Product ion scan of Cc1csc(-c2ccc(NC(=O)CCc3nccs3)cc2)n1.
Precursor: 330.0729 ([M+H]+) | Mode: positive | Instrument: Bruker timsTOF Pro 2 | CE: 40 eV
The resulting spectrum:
98.0062 34
112.0218 88
114.0174 4
140.0169 100
142.0127 5
191.0637 13
227.0642 8
